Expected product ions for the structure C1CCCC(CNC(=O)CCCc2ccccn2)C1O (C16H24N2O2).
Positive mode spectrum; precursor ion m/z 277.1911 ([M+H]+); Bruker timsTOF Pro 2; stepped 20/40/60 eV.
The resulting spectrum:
78.034 (rel. 4) 92.050 (rel. 18) 95.086 (rel. 3) 106.066 (rel. 2) 120.082 (rel. 89) 148.077 (rel. 100) 259.181 (rel. 4) 277.191 (rel. 16)
